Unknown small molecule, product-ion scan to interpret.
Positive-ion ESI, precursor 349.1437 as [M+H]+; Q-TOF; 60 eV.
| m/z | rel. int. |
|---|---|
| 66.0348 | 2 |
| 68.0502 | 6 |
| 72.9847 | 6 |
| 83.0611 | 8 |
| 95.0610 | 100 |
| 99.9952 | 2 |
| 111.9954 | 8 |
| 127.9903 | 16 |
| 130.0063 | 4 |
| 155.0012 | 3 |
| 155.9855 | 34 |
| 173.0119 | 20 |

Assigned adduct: [M+H]+. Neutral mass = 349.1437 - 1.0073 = 348.1364 Da.
82 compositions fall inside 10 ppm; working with C17H21ClN4O2 (+3.2 ppm; RDBE 9).
Sub-formulas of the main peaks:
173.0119 C6H6ClN2O2+, loss of C11H16N2
155.9855 C6H3ClNO2+, loss of C11H19N3
127.9903 C5H3ClNO+, loss of C12H19N3O
111.9954 C5H3ClN+, loss of C12H19N3O2
95.0610 C5H7N2+, loss of C12H15ClN2O2
The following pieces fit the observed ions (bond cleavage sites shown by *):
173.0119 *NC(=O)c1cnc(O*)c(Cl)c1
155.9855 *Oc1ncc(C(*)=O)cc1Cl
127.9903 *Oc1ncc(*)cc1Cl
111.9954 *c1cnc(*)c(Cl)c1
Result: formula C17H21ClN4O2, SMILES Cc1[nH]ncc1CNC(=O)c1cnc(OC2CCCCC2)c(Cl)c1
